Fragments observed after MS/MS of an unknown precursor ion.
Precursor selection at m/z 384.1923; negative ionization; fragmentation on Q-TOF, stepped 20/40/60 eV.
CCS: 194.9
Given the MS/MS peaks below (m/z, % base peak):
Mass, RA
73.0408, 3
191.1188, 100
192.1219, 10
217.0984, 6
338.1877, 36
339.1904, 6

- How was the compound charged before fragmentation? [M+HCOO]-
- Which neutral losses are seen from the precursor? CH2O2 (formic acid from the adduct) to 338.1877
- Best-fit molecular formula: C20H25N3O2
- Can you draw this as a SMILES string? Cc1ccc(CNC(=O)NCC(=O)NCCCc2ccccc2)cc1
